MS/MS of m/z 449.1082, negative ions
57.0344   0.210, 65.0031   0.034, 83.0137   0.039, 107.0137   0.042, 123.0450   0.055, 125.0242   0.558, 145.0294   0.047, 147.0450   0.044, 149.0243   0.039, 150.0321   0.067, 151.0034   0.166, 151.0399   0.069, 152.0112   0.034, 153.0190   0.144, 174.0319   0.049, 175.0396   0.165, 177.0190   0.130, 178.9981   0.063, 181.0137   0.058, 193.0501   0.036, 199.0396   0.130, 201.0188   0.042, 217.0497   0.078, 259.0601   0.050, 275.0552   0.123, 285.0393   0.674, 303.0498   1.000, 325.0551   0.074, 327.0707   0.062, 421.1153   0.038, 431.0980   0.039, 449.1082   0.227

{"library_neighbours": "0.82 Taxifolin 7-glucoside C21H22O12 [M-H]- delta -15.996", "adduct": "[M-H]-", "neutral_mass": "450.1162", "formula": "C21H22O11", "fragments": "303.0498 C15H11O7-; 285.0393 C15H9O6-; 125.0242 C6H5O3-", "smiles": "c1(O)cc(OC2OC(C)C(O)C(O)C2O)cc2c1C(=O)C(O)C(c1ccc(O)c(O)c1)O2", "name": "Taxifolin 7-O-rhamnoside", "reported_from": "Hypericum japonicum", "instrument": "Orbitrap ID-X, MSn scans merged into one pseudo-MS2", "collision_energy": "stepped or merged NCE 15/20/30/40/60"}
